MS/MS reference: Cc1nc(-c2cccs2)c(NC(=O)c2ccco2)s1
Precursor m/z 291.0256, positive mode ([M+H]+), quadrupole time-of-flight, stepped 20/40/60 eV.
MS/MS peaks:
BIG PEAKS (30-100%) at m/z 95.0130 [C5H3O2+]	291.0262 [C13H11N2O2S2+].
MID-SIZE PEAKS (5-30%) at m/z 249.9992.
SMALL PEAKS (0-5%) at m/z 122.0062	178.9989	206.9937	222.9996 [C9H7N2OS2+].
